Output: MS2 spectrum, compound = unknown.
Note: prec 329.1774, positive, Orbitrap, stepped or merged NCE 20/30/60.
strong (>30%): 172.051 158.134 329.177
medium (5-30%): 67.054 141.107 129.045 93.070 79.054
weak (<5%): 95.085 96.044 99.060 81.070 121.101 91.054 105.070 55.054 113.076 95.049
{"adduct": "[M+H]+", "formula": "C18H21FN4O", "smiles": "O=C(Nc1cc2ccccc2nn1)N1C2CCC1CC(CCF)C2"}
